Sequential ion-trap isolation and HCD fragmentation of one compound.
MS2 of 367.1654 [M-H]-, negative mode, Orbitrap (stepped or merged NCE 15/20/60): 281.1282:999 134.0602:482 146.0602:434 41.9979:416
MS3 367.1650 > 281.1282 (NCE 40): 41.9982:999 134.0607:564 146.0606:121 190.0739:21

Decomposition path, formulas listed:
C21H23N2O4- -(C4H6O2)-> C17H17N2O2-
Formula: C21H24N2O4
Class: Hybrid peptides
Smiles: COC(=O)CCNC(=O)C(Cc1ccccc1)NC(=O)c1ccc(C)cc1
